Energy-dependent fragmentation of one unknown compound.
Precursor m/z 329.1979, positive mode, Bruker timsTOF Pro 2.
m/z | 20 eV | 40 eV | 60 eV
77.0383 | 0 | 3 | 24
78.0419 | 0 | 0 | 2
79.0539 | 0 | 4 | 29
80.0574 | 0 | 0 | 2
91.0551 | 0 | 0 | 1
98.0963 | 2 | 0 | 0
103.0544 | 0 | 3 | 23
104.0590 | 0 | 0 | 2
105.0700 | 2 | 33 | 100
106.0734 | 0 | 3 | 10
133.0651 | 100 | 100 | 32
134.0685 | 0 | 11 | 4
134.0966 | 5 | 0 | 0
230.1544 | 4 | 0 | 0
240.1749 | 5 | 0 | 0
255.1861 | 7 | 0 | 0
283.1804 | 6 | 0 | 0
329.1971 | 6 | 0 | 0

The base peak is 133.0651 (C9H9O+) when the collision energy is low and 105.0700 (C8H9+) when it is high.
What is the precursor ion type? [M+H]+. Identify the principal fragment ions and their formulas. 133.0651 C9H9O+; 105.0700 C8H9+; 103.0544 C8H7+; 79.0539 C6H7+; 77.0383 C6H5+. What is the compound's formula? C18H24N4O2. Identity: N-[(1S,2R)-2-[4-(hydroxymethyl)-1H-1,2,3-triazol-1-yl]cyclohexyl]-2,4-dimethylbenzamide. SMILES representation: Cc1ccc(C(=O)NC2CCCCC2n2cc(CO)nn2)c(C)c1.
